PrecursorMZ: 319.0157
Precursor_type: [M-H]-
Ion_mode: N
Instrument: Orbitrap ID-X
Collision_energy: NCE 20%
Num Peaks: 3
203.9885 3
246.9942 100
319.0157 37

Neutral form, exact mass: 320.0234. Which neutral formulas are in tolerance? C9H15ClFO7P (+0.6 ppm), C11H13ClN2O5S (-1.2 ppm), C7H7Cl2FN10 (+4.2 ppm), C8H14ClFN2O6S (-4.8 ppm), C16H8F3O2P (+4.9 ppm); 54 CHNOPSFCl formulas within 5 ppm. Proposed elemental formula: C11H13ClN2O5S. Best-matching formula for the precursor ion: C11H12ClN2O5S-. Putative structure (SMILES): CN(CCC(=O)O)S(=O)(=O)c1cc(Cl)cc(C(N)=O)c1. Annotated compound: 3-(N-methyl-3-carbamoyl-5-chlorobenzenesulfonamido)propanoic acid.
